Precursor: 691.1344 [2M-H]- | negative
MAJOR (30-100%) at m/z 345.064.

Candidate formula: C13H13F3N4O2S. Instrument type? Bruker timsTOF Pro 2. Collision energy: 20 eV. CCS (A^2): 228.0.
